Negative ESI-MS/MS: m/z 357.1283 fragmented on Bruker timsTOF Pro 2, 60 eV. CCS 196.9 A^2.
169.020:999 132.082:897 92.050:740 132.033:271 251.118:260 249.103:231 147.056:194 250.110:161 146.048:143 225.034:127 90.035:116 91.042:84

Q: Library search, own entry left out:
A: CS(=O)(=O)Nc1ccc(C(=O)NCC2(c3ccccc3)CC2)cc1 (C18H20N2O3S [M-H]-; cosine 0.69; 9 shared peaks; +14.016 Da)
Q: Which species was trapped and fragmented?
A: [M-H]-
Q: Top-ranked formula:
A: C19H22N2O3S
Q: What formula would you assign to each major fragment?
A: 169.020 C7H7NO2S-, 132.082 C9H10N-, 92.050 C6H6N-
Q: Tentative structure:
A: c1cc(NS(C)(=O)=O)ccc1C(=O)NCC1(c2ccccc2)CCC1
Q: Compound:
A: 4-methanesulfonamido-N-[(1-phenylcyclobutyl)methyl]benzamide
